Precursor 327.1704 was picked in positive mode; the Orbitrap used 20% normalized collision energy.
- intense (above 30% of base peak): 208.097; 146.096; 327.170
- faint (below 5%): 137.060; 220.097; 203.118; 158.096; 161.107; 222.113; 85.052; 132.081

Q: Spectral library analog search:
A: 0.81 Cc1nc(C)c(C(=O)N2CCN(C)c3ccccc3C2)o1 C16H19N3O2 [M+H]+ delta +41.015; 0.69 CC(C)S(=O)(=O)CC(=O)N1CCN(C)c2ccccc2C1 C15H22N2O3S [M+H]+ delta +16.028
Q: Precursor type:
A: [M+H]+
Q: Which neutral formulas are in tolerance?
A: C19H22N2O3 (+0.2 ppm), C12H22N8OS (-1.9 ppm), C15H26F3O2P (+2.7 ppm), C13H28Cl2N4O (-2.7 ppm), C16H23FN2O4 (-3.3 ppm); 20 CHNOPSFCl formulas within 5 ppm
Q: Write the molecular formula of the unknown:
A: C19H22N2O3
Q: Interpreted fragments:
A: 208.097 C11H14NO3+; 146.096 C10H12N+; 137.060 C8H9O2+
Q: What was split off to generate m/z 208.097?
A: C8H9N
Q: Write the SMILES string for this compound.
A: COc1cccc(OCC(=O)N2CCN(C)c3ccccc3C2)c1
